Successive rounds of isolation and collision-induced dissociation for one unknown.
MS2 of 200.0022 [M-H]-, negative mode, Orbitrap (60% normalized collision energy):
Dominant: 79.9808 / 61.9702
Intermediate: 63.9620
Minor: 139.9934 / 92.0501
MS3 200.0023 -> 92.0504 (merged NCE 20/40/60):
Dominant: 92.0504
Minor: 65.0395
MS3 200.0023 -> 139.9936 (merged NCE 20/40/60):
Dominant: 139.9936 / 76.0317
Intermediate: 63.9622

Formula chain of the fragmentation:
C7H6NO4S- -(CH2NO2)-> C6H4O2S-
1. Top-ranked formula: C7H7NO4S
2. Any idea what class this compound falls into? Benzenoids > Benzene and substituted derivatives > Benzenesulfonamides
3. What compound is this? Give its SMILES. NS(=O)(=O)c1ccc(C(=O)O)cc1
4. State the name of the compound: 4-Sulfamoylbenzoic acid
